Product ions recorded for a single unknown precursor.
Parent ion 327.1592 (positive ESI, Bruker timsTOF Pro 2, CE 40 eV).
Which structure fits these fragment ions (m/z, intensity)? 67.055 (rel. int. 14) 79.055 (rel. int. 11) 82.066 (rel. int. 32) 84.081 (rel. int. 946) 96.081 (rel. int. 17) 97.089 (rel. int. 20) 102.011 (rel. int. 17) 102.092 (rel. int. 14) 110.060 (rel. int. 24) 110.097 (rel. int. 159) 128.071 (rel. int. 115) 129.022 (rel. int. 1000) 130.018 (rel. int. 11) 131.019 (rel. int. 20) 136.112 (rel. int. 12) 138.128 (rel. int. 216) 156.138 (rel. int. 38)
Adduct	[M+H]+
Neutral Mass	326.1510
Fragments	138.128 C9H16N+, 129.022 C5H6ClN2+, 128.071 C6H10NO2+, 110.097 C7H12N+, 84.081 C5H10N+
Diagnostic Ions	84.081 = tetrahydropyridinium (piperidine type)
Formula	C15H23ClN4O2
Smiles	Cn1cc(Cl)c(CNC(=O)N2CCC(OC3CCC3)CC2)n1
